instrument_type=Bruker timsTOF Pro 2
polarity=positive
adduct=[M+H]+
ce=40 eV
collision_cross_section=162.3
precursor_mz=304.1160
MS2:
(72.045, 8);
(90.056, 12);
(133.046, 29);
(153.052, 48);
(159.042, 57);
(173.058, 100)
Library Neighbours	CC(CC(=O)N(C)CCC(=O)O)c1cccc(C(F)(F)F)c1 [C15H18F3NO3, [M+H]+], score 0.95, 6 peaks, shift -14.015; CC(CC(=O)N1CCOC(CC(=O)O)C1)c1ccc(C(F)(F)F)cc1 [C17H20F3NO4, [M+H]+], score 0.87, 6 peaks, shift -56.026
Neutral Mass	303.1082
Formula	C14H16F3NO3
Fragments	173.058 C9H8F3+, 159.042 C8H6F3+, 90.056 C3H8NO2+
Groups	carboxylic acid; amide; benzene ring; trifluoromethyl
Smiles	CC(CC(=O)NCCC(=O)O)c1ccc(C(F)(F)F)cc1
